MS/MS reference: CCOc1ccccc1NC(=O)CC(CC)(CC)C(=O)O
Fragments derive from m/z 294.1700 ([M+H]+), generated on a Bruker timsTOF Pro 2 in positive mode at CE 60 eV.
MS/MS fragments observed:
30-100% | 80.0501 [C5H6N+] 109.0525 [C6H7NO+] 110.0604 [C6H8NO+] 136.0398 [C7H6NO2+]
5-30% | 65.0390 [C5H5+] 92.0497 [C6H6N+] 93.0341 [C6H5O+] 108.0447 [C6H6NO+]
0-5% | 69.0696 [C5H9+] 77.0391 [C6H5+] 90.0334 [C6H4N+] 91.0553 [C7H7+]
Collision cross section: 168.1
